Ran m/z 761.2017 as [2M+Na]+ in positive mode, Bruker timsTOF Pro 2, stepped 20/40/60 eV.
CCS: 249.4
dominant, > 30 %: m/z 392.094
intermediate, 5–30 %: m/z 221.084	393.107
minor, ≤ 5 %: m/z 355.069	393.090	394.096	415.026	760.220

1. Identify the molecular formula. C15H14F3N5O3
2. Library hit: 3-(2,5-dioxopyrrolidin-1-yl)-N-{[6-(trifluoromethyl)-[1,2,4]triazolo[4,3-a]pyridin-3-yl]methyl}propanamide
3. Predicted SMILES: O=C(CCN1C(=O)CCC1=O)NCc1nnc2ccc(C(F)(F)F)cn12
